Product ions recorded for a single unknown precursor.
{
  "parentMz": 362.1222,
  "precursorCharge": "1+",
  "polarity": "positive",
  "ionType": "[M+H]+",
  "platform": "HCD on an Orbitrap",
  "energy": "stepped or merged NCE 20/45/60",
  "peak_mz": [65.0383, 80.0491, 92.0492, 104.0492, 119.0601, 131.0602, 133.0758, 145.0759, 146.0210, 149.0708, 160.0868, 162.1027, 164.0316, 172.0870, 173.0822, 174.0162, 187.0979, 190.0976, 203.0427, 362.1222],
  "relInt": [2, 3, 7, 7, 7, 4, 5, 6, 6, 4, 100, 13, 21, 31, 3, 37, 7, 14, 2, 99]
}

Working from [M+H]+: M = 362.1222 - 1.0073 = 361.1149 Da.
Accurate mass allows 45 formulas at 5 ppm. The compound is C17H14F3N5O (-0.3 ppm, 12 rings plus double bonds).
The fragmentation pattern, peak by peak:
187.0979 C10H11N4+, loss of C7H4F3NO
174.0162 C7H3F3NO+, loss of C10H12N4
172.0870 C10H10N3+, loss of C7H5F3N2O
162.1027 C9H12N3+, loss of C8H3F3N2O
160.0868 C9H10N3+, loss of C8H5F3N2O
146.0210 C6H3F3N+, loss of C11H12N4O
145.0759 C9H9N2+, loss of C8H6F3N3O
133.0758 C8H9N2+, loss of C9H6F3N3O
119.0601 C7H7N2+, loss of C10H8F3N3O
Formula C17H14F3N5O - structure Cc1cc2ncc3c(n2n1)CCN(C(=O)c1ccc(C(F)(F)F)nc1)C3.
